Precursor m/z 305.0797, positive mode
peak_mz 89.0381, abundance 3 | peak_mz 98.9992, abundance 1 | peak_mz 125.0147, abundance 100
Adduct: [M+H]+
Formula: C14H13ClN4O2
Fragments: 125.0147 C7H6Cl+; 89.0381 C7H5+
Rdbe: 10
Smiles: Cn1c(=O)c2c(ncn2Cc2ccccc2Cl)n(C)c1=O
Instrument: Orbitrap ID-X
Collision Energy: 60% (normalized)
